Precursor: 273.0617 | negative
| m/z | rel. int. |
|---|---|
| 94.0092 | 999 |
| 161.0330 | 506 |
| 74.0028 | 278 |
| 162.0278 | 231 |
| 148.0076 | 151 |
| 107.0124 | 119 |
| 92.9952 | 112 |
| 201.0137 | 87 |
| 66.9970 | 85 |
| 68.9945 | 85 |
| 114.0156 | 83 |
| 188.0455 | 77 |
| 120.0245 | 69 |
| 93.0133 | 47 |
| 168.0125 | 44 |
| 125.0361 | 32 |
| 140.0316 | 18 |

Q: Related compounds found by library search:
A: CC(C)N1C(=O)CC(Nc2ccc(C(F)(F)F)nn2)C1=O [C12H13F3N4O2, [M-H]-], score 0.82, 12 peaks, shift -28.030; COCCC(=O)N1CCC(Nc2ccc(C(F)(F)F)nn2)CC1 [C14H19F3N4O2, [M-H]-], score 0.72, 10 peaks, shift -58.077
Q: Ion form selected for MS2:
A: [M-H]-
Q: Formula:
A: C10H9F3N4O2
Q: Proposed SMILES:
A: CN1C(=O)CC(Nc2ccc(C(F)(F)F)nn2)C1=O
Q: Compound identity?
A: 1-methyl-3-{[6-(trifluoromethyl)pyridazin-3-yl]amino}pyrrolidine-2,5-dione
Q: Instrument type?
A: Bruker timsTOF Pro 2
Q: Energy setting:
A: 60 eV
Q: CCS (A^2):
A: 165.9
